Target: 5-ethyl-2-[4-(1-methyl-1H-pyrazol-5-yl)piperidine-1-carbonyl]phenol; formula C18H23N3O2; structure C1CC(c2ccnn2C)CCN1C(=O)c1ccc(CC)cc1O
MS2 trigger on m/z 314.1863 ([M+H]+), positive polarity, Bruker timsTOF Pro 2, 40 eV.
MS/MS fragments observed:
77.039 3 C6H5+
83.061 2 C4H7N2+
84.081 21 C5H10N+
91.055 4 C7H7+
103.055 3 C8H7+
149.060 100 C9H9O2+
166.134 82 C9H16N3+
Ion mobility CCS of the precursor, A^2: 182.8
